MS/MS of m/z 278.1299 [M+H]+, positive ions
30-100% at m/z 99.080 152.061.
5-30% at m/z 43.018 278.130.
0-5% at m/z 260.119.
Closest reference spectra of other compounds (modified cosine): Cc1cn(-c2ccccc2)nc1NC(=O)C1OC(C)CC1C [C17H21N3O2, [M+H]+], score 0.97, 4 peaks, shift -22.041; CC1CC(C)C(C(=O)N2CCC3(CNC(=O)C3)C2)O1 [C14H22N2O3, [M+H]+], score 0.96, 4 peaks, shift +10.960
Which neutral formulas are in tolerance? C14H16FN3O2 (-0.1 ppm), C16H20ClNO (-2.6 ppm), C9H16F5N3O (+4.6 ppm); 11 CHNOPSFCl formulas within 5 ppm
Formula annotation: C14H16FN3O2
Major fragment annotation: 152.061 C7H7FN3+; 99.080 C6H11O+; 43.018 C2H3O+
Q: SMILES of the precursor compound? CC1CC(C)C(C(=O)Nc2n[nH]c3cc(F)ccc23)O1
Instrument: Orbitrap ID-X
Collision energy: NCE 20
